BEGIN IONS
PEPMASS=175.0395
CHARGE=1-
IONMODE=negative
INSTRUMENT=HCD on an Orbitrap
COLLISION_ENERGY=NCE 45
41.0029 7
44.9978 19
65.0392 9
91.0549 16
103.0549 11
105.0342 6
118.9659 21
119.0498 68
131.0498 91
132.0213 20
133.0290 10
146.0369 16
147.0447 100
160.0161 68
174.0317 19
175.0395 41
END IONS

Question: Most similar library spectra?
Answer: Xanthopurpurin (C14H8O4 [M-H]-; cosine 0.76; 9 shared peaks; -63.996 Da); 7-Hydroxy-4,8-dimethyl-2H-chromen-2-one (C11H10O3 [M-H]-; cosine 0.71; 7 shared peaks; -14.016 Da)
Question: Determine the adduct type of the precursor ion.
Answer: [M-H]-
Question: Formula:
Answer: C10H8O3
Question: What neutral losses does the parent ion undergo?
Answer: CH3 (a methyl radical) to 160.0161; CO (carbon monoxide) to 147.0447
Question: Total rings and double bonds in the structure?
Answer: 7
Question: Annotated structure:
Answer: Cc1cc(=O)oc2ccc(O)cc12
Question: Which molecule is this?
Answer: 6-Hydroxy-4-methylcoumarin
